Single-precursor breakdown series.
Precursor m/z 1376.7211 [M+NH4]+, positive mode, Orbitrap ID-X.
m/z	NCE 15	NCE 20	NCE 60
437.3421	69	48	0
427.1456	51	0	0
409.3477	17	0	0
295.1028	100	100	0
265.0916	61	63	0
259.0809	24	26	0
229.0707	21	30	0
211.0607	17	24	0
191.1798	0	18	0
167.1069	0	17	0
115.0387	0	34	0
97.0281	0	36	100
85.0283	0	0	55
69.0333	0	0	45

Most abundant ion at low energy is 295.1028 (C11H19O9+); at high energy it is 97.0281 (C5H5O2+).
fragments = 295.1028 C11H19O9+, 265.0916 C10H17O8+, 259.0809 C11H15O7+, 229.0707 C10H13O6+, 167.1069 C10H15O2+, 115.0387 C5H7O3+, 97.0281 C5H5O2+, 85.0283 C4H5O2+
formula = C67H106O28
class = Terpene glycosides
smiles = C=CC(C)(O)CCC=C(C)C(=O)OC1CC2(C(=O)O)CCC3(C)C(=CCC4C5(C)CCC(OC6OC(COC7OCC(O)C(O)C7O)C(O)C(OC7OCC(O)C(O)C7O)C6OC6OC(CO)C(O)C(O)C6OC6OCC(O)C(O)C6O)C(C)(C)C5CCC43C)C2CC1(C)C
